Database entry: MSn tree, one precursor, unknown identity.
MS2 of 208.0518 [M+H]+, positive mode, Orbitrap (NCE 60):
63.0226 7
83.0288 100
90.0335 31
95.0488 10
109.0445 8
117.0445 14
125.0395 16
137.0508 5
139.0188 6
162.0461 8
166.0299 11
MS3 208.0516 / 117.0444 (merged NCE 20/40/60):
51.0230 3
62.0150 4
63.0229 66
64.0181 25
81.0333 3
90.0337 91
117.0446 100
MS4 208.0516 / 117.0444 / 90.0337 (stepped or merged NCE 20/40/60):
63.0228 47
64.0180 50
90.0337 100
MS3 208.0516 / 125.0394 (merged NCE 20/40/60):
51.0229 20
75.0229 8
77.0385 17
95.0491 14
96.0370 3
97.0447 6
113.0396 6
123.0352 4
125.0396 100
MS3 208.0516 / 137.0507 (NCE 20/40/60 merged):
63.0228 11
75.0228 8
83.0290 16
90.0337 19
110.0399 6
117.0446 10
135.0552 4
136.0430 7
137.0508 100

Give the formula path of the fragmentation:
C9H7FN3O2+, minus C2HN3O gives C7H6FO+
formula: C9H6FN3O2
smiles: Fc1cc(C(=O)O)ccc1-n1cncn1
name: 3-fluoro-4-(1H-1,2,4-triazol-1-yl)benzoic acid
